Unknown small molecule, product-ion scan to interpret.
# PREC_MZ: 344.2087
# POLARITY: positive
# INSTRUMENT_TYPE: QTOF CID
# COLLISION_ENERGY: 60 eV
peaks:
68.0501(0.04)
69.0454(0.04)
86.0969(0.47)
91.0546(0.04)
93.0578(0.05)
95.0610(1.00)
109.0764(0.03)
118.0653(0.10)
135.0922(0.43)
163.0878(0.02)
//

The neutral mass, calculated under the [M+H]+ assumption, is 344.2087 - 1.0073 = 343.2014 Da.
Searched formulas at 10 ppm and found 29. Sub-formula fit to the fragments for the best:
C15H26FN5O3 -1.6 ppm, 100%
C18H25N5O2 +1.7 ppm, 100%
C13H26ClN9 +4.2 ppm, 100%
C13H23F2N9 -8.8 ppm, 100%
C16H24F3N5 +8.9 ppm, 100%
Coverage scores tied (C18H25N5O2, C13H26ClN9); formula set to C18H25N5O2 (+1.7 ppm, RDBE 9).
Identify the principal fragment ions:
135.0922 C8H11N2+, loss of C10H15N3O2
118.0653 C8H8N+, loss of C10H18N4O2
95.0610 C5H7N2+, loss of C13H19N3O2
93.0578 C6H7N+, loss of C12H19N4O2
86.0969 C5H12N+, loss of C13H14N4O2
69.0454 C3H5N2+, loss of C15H21N3O2
68.0501 C4H6N+, loss of C14H20N4O2
Substructures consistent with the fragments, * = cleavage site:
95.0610 *C(C)n1cccn1
86.0969 *CN(C)C(C)C
69.0454 *n1cccn1
Compound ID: N-(3-{2-[methyl(propan-2-yl)amino]acetamido}phenyl)-2-(1H-pyrazol-1-yl)propanamide; molecular formula C18H25N5O2; SMILES CC(C)N(C)CC(=O)Nc1cccc(NC(=O)C(C)n2cccn2)c1
